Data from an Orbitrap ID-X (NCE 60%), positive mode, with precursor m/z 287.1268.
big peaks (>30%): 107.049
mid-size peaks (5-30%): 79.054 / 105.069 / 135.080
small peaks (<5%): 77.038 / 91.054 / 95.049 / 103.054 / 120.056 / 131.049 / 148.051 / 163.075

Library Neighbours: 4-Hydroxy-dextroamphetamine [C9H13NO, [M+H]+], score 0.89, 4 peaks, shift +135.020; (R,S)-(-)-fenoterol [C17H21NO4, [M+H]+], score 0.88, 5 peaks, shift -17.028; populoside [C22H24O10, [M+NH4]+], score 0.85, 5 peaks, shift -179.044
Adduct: [M+H]+
Neutral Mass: 286.1205
Formula: C17H18O4
Fragments: 135.080 C9H11O+; 107.049 C7H7O+; 105.069 C8H9+; 103.054 C8H7+; 95.049 C6H7O+; 79.054 C6H7+
Class: Linear 1,3-diarylpropanoids
Smiles: COc1cccc(OC)c1C(=O)CCc1ccc(O)cc1
